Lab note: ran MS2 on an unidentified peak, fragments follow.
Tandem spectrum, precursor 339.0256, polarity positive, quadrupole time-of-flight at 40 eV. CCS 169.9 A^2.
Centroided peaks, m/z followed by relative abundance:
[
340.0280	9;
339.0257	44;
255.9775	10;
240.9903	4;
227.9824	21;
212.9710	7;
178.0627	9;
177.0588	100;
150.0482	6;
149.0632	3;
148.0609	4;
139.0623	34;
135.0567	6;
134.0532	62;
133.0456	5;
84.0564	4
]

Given [M+H]+, one obtains M = 339.0256 - 1.0073 = 338.0183 Da.
Elemental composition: C13H12BrFN4O, +1.4 ppm, RDBE 9.
With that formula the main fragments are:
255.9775 C10H8BrFNO+, loss of C3H5N3
227.9824 C9H8BrFN+, loss of C4H5N3O
212.9710 C9H7BrF+, loss of C4H6N4O
139.0623 C5H7N4O+, loss of C8H6BrF
134.0532 C9H7F+, loss of C4H6BrN4O
133.0456 C9H6F+, loss of C4H7BrN4O
84.0564 C3H6N3+, loss of C10H7BrFNO
Here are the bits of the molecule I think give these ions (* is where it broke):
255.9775 *C(=O)N1CCc2c(Br)ccc(F)c2C1
227.9824 *N1CCc2c(Br)ccc(F)c2C1
212.9710 *CCc1c(Br)ccc(F)c1C*
84.0564 *c1cnnn1C
Result: 5-bromo-8-fluoro-2-(1-methyl-1H-1,2,3-triazole-5-carbonyl)-1,2,3,4-tetrahydroisoquinoline | C13H12BrFN4O | Cn1nncc1C(=O)N1CCc2c(Br)ccc(F)c2C1
